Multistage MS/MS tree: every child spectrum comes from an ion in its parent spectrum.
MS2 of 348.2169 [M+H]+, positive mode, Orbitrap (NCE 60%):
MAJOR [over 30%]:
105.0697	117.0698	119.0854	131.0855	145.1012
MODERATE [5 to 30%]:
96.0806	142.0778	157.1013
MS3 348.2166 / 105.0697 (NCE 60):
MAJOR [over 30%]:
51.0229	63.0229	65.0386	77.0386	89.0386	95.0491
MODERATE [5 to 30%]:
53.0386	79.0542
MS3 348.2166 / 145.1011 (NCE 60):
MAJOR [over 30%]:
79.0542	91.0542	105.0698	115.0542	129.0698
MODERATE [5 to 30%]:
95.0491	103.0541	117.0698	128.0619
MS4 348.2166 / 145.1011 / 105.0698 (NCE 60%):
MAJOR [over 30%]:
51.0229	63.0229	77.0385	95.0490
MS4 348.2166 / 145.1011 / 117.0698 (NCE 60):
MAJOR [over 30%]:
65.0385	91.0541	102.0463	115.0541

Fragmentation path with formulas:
C20H30NO4+, minus C12H21NO4 gives C8H9+
C20H30NO4+, minus C9H17NO4 gives C11H13+, minus C3H4 gives C8H9+
C20H30NO4+, minus C9H17NO4 gives C11H13+, minus C2H4 gives C9H9+
Which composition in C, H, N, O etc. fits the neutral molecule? C20H29NO4
Write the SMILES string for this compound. COCC1(O)CCN(C(=O)C2(c3ccc(C)cc3)CCOCC2)CC1
